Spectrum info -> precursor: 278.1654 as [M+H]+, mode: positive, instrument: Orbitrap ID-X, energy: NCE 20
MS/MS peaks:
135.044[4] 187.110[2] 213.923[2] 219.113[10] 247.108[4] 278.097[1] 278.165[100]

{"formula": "C18H19N3", "smiles": "Cc1nc(-c2cccc(NCc3ccccc3)c2)[nH]c1C"}
